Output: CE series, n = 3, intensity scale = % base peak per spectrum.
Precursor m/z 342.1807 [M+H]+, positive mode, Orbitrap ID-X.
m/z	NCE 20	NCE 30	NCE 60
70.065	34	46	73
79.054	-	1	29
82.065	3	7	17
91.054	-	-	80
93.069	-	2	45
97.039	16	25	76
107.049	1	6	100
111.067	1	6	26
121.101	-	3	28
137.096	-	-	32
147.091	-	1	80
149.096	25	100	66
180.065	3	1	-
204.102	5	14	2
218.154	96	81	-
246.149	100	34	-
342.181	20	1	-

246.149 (C15H20NO2+) rules the low-energy spectrum, and 107.049 (C7H7O+) rules the high-energy one.
Top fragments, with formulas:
246.149 C15H20NO2+; 218.154 C14H20NO+; 204.102 C12H14NO2+; 149.096 C10H13O+; 137.096 C9H13O+; 121.101 C9H13+; 111.067 C6H9NO+; 107.049 C7H7O+
Elemental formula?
C19H23N3O3
Please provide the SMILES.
c1(C(C)C)ccc(OCC(=O)N2CCC(Oc3ncccn3)C2)cc1
